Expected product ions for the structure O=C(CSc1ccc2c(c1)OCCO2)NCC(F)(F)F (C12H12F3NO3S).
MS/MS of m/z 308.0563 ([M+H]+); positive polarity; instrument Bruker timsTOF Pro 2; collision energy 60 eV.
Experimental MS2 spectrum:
m/z 181.033 13, 167.017 16, 151.993 9, 141.001 6, 137.060 100, 136.053 43, 121.030 11, 111.998 19, 109.011 16, 108.020 8, 97.011 8, 94.995 14, 93.033 30, 91.054 9, 84.003 13, 80.026 19, 79.023 6, 77.039 7, 68.980 8, 65.038 14
CCS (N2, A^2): 162.1
